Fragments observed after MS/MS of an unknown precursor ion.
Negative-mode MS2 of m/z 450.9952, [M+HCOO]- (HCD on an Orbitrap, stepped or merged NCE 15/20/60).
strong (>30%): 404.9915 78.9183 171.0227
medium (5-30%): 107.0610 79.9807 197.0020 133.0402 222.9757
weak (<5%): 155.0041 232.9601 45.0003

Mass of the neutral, [M+HCOO]- basis: 450.9952 - 44.9982 = 405.9970 Da
Allowing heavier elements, C17H15BrN2O3S fits at -4.1 ppm (RDBE 11).
Annotated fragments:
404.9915 C17H14BrN2O3S-, loss of formic acid from the adduct (CH2O2)
197.0020 C7H5N2O3S-, loss of C11H11BrO2
171.0227 C6H7N2O2S-, loss of C12H9BrO3
79.9807 H2NO2S-, loss of C18H14BrNO3
78.9183 Br-, loss of C18H16N2O5S; bromide
Substructures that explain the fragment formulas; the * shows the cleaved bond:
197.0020 *C(=O)Nc1cccc(S(N)(=O)=O)c1
171.0227 *Nc1cccc(S(N)(=O)=O)c1
79.9807 *S(N)(=O)=O
These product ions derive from NS(=O)(=O)c1cccc(NC(=O)C2C3Cc4c(Br)cccc4C32)c1, molecular formula C17H15BrN2O3S.
